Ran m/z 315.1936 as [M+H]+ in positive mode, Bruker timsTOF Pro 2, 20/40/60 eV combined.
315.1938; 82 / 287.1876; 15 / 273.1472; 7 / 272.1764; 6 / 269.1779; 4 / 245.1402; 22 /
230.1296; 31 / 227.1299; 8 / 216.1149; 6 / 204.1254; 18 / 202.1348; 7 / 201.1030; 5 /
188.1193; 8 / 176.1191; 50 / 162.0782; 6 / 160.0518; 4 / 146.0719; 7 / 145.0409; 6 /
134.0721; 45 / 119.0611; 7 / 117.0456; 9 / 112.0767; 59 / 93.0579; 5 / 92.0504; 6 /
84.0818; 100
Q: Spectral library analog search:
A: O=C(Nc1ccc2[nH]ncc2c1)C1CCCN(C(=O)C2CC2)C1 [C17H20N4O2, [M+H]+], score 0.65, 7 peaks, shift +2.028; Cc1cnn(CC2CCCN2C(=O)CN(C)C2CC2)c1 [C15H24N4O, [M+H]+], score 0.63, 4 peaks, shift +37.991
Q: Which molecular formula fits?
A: C16H22N6O
Q: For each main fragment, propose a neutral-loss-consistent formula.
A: 273.1472 C13H17N6O+; 204.1254 C10H14N5+; 162.0782 C7H8N5+; 112.0767 C6H10NO+; 84.0818 C5H10N+
Q: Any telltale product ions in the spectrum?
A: 84.0818 = tetrahydropyridinium (piperidine type)
Q: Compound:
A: N-{3-[1-(propan-2-yl)-1H-1,2,3,4-tetrazol-5-yl]phenyl}piperidine-3-carboxamide
Q: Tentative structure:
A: n1nc(-c2cccc(NC(=O)C3CCCNC3)c2)n(C(C)C)n1
